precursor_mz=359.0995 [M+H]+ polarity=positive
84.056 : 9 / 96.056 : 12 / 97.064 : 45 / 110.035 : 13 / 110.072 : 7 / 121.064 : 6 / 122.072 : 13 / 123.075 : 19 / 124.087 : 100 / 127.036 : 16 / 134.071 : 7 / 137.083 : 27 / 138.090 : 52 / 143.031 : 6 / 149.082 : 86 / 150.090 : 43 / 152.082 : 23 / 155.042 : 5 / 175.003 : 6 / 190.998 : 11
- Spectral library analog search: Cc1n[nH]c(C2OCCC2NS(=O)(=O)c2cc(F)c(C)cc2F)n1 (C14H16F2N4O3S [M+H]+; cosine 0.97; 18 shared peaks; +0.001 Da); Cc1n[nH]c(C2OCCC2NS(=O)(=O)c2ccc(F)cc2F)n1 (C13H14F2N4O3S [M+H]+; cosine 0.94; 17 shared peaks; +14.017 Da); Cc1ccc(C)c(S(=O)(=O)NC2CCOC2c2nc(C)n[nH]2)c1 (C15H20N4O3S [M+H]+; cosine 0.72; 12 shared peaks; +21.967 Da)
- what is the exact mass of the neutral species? 358.0911
- Formula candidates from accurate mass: C15H19ClN2O6 (-2.6 ppm), C14H16F2N4O3S (+3.1 ppm), C14H16F6N2S (-4.5 ppm), C10H23N4O4PS2 (+6.7 ppm); 121 CHNOPSFCl formulas within 10 ppm
- Molecular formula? C14H16F2N4O3S
- Any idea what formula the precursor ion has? C14H17F2N4O3S+
- Give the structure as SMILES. Cc1n[nH]c(C2OCCC2NS(=O)(=O)c2ccc(C)c(F)c2F)n1
- Best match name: 2,3-difluoro-4-methyl-N-[(2R,3S)-2-(3-methyl-1H-1,2,4-triazol-5-yl)oxolan-3-yl]benzene-1-sulfonamide
- Which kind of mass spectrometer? Bruker timsTOF Pro 2
- CE: 40 eV
- CCS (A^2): 175.5
